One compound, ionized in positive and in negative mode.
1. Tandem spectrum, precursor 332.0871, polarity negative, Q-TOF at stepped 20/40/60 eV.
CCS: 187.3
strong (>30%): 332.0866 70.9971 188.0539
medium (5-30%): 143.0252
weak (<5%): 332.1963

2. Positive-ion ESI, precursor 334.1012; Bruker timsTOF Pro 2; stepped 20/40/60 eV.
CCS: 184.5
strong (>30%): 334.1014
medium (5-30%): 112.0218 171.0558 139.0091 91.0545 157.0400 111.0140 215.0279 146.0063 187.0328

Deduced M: 333.0944 from 332.0871 as [M-H]-, 333.0939 from 334.1012 as [M+H]+.
Deduce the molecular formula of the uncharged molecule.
C19H15N3OS
Identify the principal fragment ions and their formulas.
from the [M+H]+ precursor, 215.0279 C11H7N2OS+; 139.0091 C6H5NOS+; 112.0218 C5H6NS+; 111.0140 C5H5NS+; 91.0545 C7H7+
SMILES:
c1(C#N)cccc(NC(=O)c2sc(Cc3ccccc3)nc2C)c1
